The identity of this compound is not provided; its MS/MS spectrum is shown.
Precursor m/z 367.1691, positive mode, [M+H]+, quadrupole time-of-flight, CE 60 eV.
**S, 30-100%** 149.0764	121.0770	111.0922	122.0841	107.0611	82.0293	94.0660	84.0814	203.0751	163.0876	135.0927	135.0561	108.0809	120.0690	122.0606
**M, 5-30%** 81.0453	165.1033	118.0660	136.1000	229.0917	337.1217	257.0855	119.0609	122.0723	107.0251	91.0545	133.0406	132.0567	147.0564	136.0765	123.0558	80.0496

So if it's [M+H]+, the molecule itself is 367.1691 - 1.0073 = 366.1618 Da.
Elemental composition C16H20F2N6O2 (+0.7 ppm, RDBE 9), picked from 77 formulas within 10 ppm.
Identify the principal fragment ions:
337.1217 C14H15F2N6O2+, loss of C2H6
203.0751 C7H9F2N4O+, loss of C9H12N2O
123.0558 C6H7N2O+, loss of C10H14F2N4O
119.0609 C7H7N2+, loss of C9H14F2N4O2
82.0293 C4H4NO+, loss of C12H17F2N5O
81.0453 C4H5N2+, loss of C12H16F2N4O2
In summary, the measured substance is CC(C)(C)c1ncc(C(=O)N2CCn3c(nn(CC(F)F)c3=O)C2)cn1, of composition C16H20F2N6O2.
